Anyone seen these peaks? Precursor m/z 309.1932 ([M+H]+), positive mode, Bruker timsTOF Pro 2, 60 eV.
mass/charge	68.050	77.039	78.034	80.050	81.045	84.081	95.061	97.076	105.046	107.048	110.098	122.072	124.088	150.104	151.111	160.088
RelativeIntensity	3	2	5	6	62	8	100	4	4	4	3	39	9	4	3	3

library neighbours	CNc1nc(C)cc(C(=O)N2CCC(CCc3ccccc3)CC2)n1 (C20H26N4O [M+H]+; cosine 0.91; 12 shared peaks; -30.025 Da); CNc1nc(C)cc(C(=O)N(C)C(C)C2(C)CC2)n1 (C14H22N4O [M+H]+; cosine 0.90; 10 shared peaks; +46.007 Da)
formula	C15H24N4O3
rdbe	6
smiles	CNc1nc(C)cc(C(=O)N2CC(COC)OC(C)(C)C2)n1
